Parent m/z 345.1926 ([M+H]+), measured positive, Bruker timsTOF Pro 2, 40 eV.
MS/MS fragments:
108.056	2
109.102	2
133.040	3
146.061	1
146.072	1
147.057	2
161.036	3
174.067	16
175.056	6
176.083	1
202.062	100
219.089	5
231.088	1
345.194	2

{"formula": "C18H24N4O3", "smiles": "Cn1cc(-n2cc(C(=O)NCCC3CCCCC3O)ccc2=O)cn1"}
